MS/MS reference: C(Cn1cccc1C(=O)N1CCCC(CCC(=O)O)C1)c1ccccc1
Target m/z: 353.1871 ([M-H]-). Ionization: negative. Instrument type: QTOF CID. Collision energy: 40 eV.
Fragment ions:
109.040 24
110.025 5
156.103 36
177.103 7
187.124 4
205.134 100
231.115 2
249.124 9
CCS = 196.1
